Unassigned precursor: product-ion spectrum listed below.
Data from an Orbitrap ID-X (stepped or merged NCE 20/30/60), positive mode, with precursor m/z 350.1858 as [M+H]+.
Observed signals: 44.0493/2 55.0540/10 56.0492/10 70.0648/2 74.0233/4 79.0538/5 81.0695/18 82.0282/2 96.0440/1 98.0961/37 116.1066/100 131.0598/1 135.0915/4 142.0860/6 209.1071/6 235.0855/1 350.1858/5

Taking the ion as [M+H]+, the neutral mass is 350.1858 - 1.0073 = 349.1785 Da.
Mass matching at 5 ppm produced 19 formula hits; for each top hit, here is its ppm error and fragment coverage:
C11H21F2N9O2 -0.3 ppm, 99%
C13H27N5O4S +0.4 ppm, 96%
C21H23N3O2 -1.4 ppm, 99%
C12H25FN7O2P -1.8 ppm, 99%
C18H24FN3O3 -4.7 ppm, 96%
Rather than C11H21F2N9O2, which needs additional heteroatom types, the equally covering C21H23N3O2 is selected (-1.4 ppm, RDBE 12).
Assigned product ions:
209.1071 C14H13N2+, loss of C7H11NO2
142.0860 C7H12NO2+, loss of C14H12N2
116.1066 C6H14NO+, loss of C15H10N2O
98.0961 C6H12N+, loss of C15H12N2O2
81.0695 C6H9+, loss of C15H15N3O2
79.0538 C6H7+, loss of C15H17N3O2
56.0492 C3H6N+, loss of C18H18N2O2
55.0540 C4H7+, loss of C17H17N3O2
Q: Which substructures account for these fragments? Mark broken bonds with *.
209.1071 *Nc1c(-c2ccccc2)[nH]c2ccccc12
142.0860 *C(=O)N1CC(O)CCC1C
116.1066 *N1CC(O)CCC1C
98.0961 *C1CCC(C)N(*)C1
Candidate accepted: CC1CCC(O)CN1C(=O)Nc1c(-c2ccccc2)[nH]c2ccccc12, C21H23N3O2.
